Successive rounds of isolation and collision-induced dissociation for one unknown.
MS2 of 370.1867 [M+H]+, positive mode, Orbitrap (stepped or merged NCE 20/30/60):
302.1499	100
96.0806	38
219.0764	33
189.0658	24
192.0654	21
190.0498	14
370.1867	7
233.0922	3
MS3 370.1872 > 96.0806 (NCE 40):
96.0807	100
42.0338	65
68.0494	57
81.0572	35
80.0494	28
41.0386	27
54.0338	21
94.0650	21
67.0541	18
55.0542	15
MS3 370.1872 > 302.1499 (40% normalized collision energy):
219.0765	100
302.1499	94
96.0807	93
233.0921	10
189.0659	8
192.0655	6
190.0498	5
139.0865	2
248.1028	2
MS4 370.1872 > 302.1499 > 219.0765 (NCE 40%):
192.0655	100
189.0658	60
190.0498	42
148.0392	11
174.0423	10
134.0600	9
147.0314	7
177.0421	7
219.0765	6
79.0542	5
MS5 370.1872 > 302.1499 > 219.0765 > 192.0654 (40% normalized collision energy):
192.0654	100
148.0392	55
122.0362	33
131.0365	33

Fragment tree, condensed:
C19H24N5O3+ -(C13H14N4O3)-> C6H10N+
C19H24N5O3+ -(C3H4N2)-> C16H20N3O3+ -(C5H9N)-> C11H11N2O3+ -(CHN)-> C10H10NO3+
Q: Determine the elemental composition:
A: C19H23N5O3
Q: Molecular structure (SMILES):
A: c1cn(C2CCCN(Cc3nc4cc(OC)c(OC)cc4c(=O)[nH]3)C2)cn1
